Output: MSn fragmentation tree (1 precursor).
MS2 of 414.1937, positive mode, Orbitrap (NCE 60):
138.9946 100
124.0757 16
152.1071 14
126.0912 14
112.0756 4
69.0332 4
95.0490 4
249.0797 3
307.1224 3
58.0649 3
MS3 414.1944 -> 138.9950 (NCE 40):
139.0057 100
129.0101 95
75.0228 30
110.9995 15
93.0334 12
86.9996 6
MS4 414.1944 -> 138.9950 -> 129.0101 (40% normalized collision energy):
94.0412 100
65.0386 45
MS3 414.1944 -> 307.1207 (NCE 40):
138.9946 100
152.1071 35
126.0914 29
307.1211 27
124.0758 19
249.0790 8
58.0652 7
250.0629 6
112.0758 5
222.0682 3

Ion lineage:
C23H29ClN3O2+ -(C16H25N3O)-> C7H4ClO+
C23H29ClN3O2+ -(C7H9N)-> C16H20ClN2O2+
Adduct: [M+H]+
Formula: C23H28ClN3O2
Class: Benzoyl derivatives
Smiles: O=C(c1cccc(Cl)c1)N1CCCC(C(=O)NCCCN(C)c2ccccc2)C1
